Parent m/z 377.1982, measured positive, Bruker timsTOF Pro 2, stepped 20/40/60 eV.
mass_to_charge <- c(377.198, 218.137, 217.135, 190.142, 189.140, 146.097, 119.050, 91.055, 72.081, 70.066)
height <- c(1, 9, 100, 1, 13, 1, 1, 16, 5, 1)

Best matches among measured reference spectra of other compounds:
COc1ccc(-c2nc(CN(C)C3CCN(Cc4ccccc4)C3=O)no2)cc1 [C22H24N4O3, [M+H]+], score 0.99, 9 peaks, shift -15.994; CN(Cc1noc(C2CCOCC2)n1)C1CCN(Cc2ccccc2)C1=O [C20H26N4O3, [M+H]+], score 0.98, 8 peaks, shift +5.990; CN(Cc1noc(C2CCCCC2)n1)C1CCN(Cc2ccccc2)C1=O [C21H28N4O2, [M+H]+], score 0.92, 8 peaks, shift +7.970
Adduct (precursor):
[M+H]+
MolecularFormula:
C22H24N4O2
Fragment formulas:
217.135 C13H17N2O+, 189.140 C12H17N2+, 91.055 C7H7+, 72.081 C4H10N+
From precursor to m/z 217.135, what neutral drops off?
C9H8N2O
Is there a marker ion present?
91.055 = benzyl/tropylium
Tentative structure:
Cc1ccccc1-c1nc(CN(C)C2CCN(Cc3ccccc3)C2=O)no1
Which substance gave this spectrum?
1-benzyl-3-[methyl({[5-(2-methylphenyl)-1,2,4-oxadiazol-3-yl]methyl})amino]pyrrolidin-2-one
